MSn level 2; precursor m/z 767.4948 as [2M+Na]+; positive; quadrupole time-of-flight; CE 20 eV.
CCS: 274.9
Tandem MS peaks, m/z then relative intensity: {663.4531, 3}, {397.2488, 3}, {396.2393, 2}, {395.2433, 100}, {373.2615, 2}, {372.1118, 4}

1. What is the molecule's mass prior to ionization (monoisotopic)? 372.2525
2. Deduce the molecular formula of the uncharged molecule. C21H32N4O2
